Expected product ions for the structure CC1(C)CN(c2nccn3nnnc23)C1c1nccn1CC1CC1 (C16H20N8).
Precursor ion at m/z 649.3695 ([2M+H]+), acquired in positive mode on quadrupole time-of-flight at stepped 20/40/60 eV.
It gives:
#1 (325.189,100%)
#2 (177.140,91%)
#3 (123.092,35%)
#4 (297.179,14%)
#5 (187.125,11%)
#6 (298.181,8%)
#7 (121.076,7%)
